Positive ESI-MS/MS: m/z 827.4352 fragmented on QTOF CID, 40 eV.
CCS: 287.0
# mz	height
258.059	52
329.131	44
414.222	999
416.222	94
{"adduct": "[2M+H]+", "formula": "C23H31N3O2S", "rdbe": "10", "smiles": "CCC(C)NC(=O)c1cccc(CNC(=O)c2ccc(CN3CCCCC3)s2)c1"}
